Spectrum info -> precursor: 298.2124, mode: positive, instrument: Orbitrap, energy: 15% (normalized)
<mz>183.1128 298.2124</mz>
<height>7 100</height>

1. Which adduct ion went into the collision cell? [M+H]+
2. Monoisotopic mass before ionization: 297.2052
3. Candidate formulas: C15H27N3O3 (-0.4 ppm), C10H28ClN7O (+2.5 ppm), C8H27N9OS (-2.7 ppm), C8H24FN9O2 (+4.8 ppm); 7 CHNOPSFCl formulas within 5 ppm
4. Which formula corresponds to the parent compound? C15H27N3O3
5. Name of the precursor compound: N-[2-(3,3-dimethylmorpholin-4-yl)ethyl]-1-methyl-2-oxopiperidine-4-carboxamide
6. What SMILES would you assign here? CN1CCC(C(=O)NCCN2CCOCC2(C)C)CC1=O
